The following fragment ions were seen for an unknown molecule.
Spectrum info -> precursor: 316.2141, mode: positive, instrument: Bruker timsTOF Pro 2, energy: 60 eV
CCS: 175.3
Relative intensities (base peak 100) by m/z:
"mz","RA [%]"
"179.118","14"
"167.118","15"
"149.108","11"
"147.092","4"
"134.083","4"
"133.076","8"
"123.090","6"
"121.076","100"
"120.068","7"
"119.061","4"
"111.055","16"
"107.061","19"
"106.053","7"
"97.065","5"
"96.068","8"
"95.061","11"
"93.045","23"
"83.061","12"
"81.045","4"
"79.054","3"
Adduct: [M+H]+
Neutral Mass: 315.2059
Precursor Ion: C17H26N5O+
Formula: C17H25N5O
Smiles: Cc1nccnc1C(C)NCC1CCCOC1c1nccn1C
